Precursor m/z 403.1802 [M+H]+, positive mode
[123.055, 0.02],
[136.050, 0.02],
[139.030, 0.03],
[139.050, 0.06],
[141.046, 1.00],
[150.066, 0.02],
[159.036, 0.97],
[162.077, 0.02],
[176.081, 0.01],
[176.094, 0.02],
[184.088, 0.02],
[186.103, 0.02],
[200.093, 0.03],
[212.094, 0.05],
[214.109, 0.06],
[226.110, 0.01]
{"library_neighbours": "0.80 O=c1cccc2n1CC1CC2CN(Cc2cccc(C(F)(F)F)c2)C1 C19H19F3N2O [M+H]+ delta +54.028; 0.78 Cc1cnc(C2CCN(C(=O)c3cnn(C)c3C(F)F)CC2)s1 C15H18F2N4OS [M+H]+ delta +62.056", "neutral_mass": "402.1728", "formula": "C18H20F2N8O", "smiles": "Cn1cc(C(=O)N2CC3CN(c4ncnc5c4ncn5C)CC3C2)c(C(F)F)n1", "instrument": "Orbitrap ID-X", "collision_energy": "60% (normalized)"}
